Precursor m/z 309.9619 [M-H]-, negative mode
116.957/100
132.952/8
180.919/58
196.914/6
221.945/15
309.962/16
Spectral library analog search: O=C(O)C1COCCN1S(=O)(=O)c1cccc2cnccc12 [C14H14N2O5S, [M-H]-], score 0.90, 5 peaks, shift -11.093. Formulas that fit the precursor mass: C9H10ClNO5S2 (+0.9 ppm), C6HF4N7S2 (+6.7 ppm), C7H7ClFN5O2S2 (-7.1 ppm); 59 CHNOPSFCl formulas within 10 ppm. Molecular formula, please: C9H10ClNO5S2. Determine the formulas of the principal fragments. 221.945 C6H5ClNO2S2-; 180.919 C4H2ClO2S2-; 116.957 C4H2ClS-. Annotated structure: O=C(O)C1COCCN1S(=O)(=O)c1sccc1Cl. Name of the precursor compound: 4-[(3-chlorothiophen-2-yl)sulfonyl]morpholine-3-carboxylic acid. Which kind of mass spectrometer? Bruker timsTOF Pro 2. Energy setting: 20 eV. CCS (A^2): 157.5.
